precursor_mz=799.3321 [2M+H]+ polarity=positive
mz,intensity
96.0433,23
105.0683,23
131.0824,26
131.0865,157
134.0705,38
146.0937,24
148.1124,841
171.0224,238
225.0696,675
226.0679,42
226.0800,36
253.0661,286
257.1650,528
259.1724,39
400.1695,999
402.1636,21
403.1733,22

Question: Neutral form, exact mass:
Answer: 399.1617
Question: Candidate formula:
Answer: C21H25N3O3S
Question: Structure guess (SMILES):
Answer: O=C(C1CCN(S(=O)(=O)c2cccnc2)CC1)N1CCCc2ccccc2C1
Question: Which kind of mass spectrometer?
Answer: Bruker timsTOF Pro 2
Question: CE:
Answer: 60 eV
Question: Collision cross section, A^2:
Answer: 268.4
